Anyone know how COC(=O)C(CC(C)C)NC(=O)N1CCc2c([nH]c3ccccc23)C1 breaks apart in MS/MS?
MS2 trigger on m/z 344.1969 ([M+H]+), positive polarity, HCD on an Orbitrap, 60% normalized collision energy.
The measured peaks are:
143.0725:100[C10H9N+] 144.0803:80[C10H10N+] 184.0626:62[C11H8N2O+] 199.0861:60[C12H11N2O+] 156.0803:55[C11H10N+] 129.0694:34[C10H9+] 171.0912:33[C11H11N2+] 181.0756:32[C12H9N2+] 154.0646:22[C11H8N+] 156.0674:17[C10H8N2+] 142.0647:14[C10H8N+] 157.0880:11[C11H11N+] 170.0597:10[C11H8NO+] 130.0645:8[C9H8N+] 172.0752:6 115.0538:5[C9H7+] 128.0616:4[C10H8+] 170.0812:4[C8H12NO3+] 169.0756:4[C11H9N2+] 86.0960:3[C5H12N+]
